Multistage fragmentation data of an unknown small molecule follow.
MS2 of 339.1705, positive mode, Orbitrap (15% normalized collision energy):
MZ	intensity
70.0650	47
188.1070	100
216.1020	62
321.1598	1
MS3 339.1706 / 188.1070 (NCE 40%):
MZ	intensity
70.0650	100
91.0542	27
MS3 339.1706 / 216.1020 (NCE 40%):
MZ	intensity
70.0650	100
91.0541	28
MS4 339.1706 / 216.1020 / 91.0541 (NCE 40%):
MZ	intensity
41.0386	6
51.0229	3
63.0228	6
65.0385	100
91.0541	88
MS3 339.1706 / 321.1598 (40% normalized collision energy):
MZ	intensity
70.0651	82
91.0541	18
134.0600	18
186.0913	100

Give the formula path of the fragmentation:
C20H23N2O3+, minus C8H9NO2 gives C12H14NO+
C20H23N2O3+, minus C7H9NO gives C13H14NO2+, minus C6H7NO2 gives C7H7+
C20H23N2O3+, minus H2O gives C20H21N2O2+
{"adduct": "[M+H]+", "formula": "C20H22N2O3", "smiles": "Cc1ccc(NC(=O)C2CCCN2C(=O)Cc2ccccc2)c(O)c1"}
